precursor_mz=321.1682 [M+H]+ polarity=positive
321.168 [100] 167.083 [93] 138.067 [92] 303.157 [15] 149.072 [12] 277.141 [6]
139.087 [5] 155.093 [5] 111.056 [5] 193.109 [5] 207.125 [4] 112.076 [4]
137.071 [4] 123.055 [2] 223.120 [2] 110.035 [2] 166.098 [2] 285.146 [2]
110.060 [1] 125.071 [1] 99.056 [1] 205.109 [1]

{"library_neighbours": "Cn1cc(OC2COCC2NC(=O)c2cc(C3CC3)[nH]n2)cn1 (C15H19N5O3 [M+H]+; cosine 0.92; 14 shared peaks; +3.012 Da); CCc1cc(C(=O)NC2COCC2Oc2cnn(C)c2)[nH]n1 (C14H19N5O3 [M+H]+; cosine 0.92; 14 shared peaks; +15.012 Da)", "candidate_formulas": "C14H20N6O3 (+3.9 ppm), C11H24ClF3N4O (+5.8 ppm), C13H24N2O7 (+8.0 ppm), C14H23ClF2N4 (+9.3 ppm); 31 CHNOPSFCl formulas within 10 ppm", "formula": "C14H20N6O3", "neutral_losses": "H2O (water) to 303.157", "smiles": "CCn1nc(C)c(C(=O)NC2COCC2Oc2cnn(C)c2)n1", "instrument": "Bruker timsTOF Pro 2", "collision_energy": "20 eV"}
